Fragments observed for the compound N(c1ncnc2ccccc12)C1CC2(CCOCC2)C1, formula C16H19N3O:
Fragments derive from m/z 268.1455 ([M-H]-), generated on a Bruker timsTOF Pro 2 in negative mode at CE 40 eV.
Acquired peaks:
Peak: 143.0617 / 1000; Peak: 170.0726 / 743; Peak: 168.0574 / 88; Peak: 155.0503 / 66; Peak: 144.0560 / 32
Ion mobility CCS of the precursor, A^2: 168.9
